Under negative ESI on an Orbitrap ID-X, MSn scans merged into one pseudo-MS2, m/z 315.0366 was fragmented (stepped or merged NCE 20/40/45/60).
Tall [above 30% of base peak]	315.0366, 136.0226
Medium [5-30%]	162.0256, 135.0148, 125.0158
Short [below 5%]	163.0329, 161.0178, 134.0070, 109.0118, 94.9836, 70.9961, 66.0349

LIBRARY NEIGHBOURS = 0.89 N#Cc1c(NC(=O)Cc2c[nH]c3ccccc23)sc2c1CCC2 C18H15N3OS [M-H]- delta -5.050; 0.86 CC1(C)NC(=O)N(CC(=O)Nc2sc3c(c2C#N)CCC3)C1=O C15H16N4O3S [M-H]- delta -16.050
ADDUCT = [M-H]-
CANDIDATE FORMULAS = C16H13ClN2OS (+0.5 ppm), C9H13FO11 (-1.0 ppm), C8H8F4N4O5 (+2.5 ppm); 38 CHNOPSFCl formulas within 5 ppm
FORMULA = C16H13ClN2OS
GROUPS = amide, nitrile, benzene ring, thiophene, aryl chloride
SMILES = N#Cc1c(NC(=O)Cc2ccc(Cl)cc2)sc2c1CCC2
